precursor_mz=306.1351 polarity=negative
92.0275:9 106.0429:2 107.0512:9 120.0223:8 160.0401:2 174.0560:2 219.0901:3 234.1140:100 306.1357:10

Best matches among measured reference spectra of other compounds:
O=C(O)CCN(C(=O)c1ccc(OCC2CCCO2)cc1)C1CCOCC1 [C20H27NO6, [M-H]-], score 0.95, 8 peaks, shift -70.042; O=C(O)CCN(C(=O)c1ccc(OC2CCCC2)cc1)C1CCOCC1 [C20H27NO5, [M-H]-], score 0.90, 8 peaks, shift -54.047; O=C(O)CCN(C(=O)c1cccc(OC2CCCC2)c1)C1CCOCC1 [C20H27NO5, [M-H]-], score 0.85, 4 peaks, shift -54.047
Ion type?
[M-H]-
From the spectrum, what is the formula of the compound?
C16H21NO5
Determine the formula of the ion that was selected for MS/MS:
C16H20NO5-
Which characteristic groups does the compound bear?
carboxylic acid, amide, methoxy, benzene ring
SMILES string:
COc1ccc(C(=O)N(CCC(=O)O)C2CCOCC2)cc1
Identified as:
3-[1-(4-methoxyphenyl)-N-(oxan-4-yl)formamido]propanoic acid
Instrument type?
Bruker timsTOF Pro 2
Energy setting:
stepped 20/40/60 eV
CCS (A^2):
180.2
